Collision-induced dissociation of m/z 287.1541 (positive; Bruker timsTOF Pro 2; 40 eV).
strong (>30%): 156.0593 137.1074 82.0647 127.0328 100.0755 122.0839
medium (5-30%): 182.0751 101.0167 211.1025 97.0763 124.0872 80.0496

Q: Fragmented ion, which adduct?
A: [M+H]+
Q: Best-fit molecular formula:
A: C12H22N4O2S
Q: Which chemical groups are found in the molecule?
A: alcohol, methoxy, tertiary amine, aniline nitrogen, piperazine
Q: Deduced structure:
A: CCc1nsc(N2CCN(CC(O)COC)CC2)n1
